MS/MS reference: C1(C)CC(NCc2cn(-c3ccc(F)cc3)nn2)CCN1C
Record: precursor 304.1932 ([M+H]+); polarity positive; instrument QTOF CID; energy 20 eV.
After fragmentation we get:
70.0654,27 C4H8N+
84.0811,282 C5H10N+
98.0967,250 C6H12N+
110.0969,177 C7H12N+
112.1125,618 C7H14N+
150.0716,221
191.0983,74
276.1872,140
304.1941,999 C16H23FN5+
